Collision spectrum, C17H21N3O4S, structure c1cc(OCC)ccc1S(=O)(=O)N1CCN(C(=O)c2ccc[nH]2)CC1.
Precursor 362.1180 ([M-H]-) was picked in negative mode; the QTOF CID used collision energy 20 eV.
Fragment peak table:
362.118:100[C17H20N3O4S-] 269.097:65[C12H17N2O3S-] 200.038:33[C8H10NO3S-] 161.072:2[C9H9N2O-] 135.057:12[C7H7N2O-]
CCS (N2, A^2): 177.2
